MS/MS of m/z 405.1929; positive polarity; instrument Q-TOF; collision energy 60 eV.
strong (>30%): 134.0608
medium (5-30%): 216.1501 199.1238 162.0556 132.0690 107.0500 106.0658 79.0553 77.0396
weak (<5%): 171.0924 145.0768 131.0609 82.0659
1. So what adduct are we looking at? [M+H]+
2. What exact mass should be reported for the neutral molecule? 404.1848
3. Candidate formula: C23H24N4O3
4. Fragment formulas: 199.1238 C13H15N2+; 134.0608 C8H8NO+; 107.0500 C7H7O+
5. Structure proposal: N1(CC(=O)N2CCC(Cc3nc4ccccc4[nH]3)CC2)C(=O)COc2ccccc21
